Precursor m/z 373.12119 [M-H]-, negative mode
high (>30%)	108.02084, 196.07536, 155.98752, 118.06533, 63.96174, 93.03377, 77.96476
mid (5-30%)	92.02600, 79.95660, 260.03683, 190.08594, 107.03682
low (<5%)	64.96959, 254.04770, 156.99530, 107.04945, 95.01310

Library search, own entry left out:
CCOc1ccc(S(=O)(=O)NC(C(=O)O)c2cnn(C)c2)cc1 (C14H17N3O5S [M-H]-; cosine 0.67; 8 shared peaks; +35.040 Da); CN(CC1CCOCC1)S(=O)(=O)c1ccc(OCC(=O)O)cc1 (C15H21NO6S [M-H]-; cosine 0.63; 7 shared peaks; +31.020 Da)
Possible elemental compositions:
C10H21F3N8S2 (+0.5 ppm), C13H23N6O3PS (-1.4 ppm), C19H22N2O4S (-4.2 ppm), C13H20FN6O4P (+4.5 ppm), C12H22ClF3N6S (+4.6 ppm); 56 CHNOPSFCl formulas within 5 ppm
Formula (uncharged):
C19H22N2O4S
What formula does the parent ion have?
C19H21N2O4S-
Exercise: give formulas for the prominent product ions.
155.98752 C6H4O3S-, 118.06533 C8H8N-, 63.96174 O2S-
Connectivity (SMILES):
CC(NS(=O)(=O)c1ccc(OCC(=O)NC2CC2)cc1)c1ccccc1
Which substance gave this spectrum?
N-cyclopropyl-2-(4-{[(1-phenylethyl)amino]sulfonyl}phenoxy)acetamide
Instrument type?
Orbitrap ID-X
Which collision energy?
NCE 60%
